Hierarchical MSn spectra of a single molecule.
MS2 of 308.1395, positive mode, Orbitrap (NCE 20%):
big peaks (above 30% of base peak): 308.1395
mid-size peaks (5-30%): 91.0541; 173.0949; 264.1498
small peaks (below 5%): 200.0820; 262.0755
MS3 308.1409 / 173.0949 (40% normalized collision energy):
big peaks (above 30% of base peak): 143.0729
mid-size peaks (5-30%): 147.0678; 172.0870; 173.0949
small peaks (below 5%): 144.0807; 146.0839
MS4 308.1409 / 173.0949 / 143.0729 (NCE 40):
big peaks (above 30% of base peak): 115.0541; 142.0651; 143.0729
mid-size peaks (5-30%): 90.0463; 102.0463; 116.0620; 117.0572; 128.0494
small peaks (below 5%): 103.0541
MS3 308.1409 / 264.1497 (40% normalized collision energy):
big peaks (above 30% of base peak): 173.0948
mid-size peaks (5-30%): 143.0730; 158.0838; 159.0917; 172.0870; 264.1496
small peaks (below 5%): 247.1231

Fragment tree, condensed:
C18H18N3O2+, minus C8H7O2 gives C10H11N3+, minus H2N2 gives C10H9N+
C18H18N3O2+, minus CO2 gives C17H18N3+
1. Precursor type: [M+H]+
2. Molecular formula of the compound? C18H17N3O2
3. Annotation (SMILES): Cc1cc(NNC(=O)OCc2ccccc2)c2ccccc2n1
